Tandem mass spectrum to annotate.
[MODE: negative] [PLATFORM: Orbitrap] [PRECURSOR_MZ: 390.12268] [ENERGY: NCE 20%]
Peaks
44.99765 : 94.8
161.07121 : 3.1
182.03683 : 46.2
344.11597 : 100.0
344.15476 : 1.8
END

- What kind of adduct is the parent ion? [M+HCOO]-
- Note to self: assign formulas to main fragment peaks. 344.11597 C18H19ClN3O2-
- Which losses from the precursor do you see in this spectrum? CH2O2 (formic acid from the adduct) to 344.11597
- Based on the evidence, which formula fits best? C18H20ClN3O2
- What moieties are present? amide; benzene ring; aryl chloride
- Suggested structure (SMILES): Cn1nc2c(cc1=O)CC(NC(=O)CCc1cccc(Cl)c1)CC2
- Exam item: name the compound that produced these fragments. 3-(3-chlorophenyl)-N-(2-methyl-3-oxo-2,3,5,6,7,8-hexahydrocinnolin-6-yl)propanamide
